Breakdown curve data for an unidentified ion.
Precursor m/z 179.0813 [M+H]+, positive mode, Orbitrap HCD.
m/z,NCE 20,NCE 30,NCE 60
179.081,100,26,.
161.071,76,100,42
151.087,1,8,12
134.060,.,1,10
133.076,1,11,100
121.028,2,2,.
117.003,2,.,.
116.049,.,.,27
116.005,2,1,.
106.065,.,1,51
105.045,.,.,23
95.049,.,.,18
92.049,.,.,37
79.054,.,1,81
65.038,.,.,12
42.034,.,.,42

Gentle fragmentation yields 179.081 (C9H11N2O2+) as the main ion, while stronger fragmentation makes 133.076 (C8H9N2+) the main ion.
FRAGMENTS: 161.071 C9H9N2O+; 151.087 C8H11N2O+; 134.060 C8H8NO+; 133.076 C8H9N2+; 116.049 C8H6N+; 106.065 C7H8N+; 105.045 C6H5N2+; 92.049 C6H6N+
FORMULA: C9H10N2O2
SMILES: n1cc2c(c(C(=O)O)c1N)CCC2
